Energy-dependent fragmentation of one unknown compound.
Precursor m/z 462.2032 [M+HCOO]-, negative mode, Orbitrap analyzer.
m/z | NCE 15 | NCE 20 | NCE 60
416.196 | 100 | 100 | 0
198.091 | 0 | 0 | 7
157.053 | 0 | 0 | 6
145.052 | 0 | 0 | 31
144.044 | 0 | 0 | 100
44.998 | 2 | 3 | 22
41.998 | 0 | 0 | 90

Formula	C25H27N3O3
Smiles	COc1ccc2[nH]cc(CCNC(=O)c3cn(CC(C)C)c(=O)c4ccccc34)c2c1
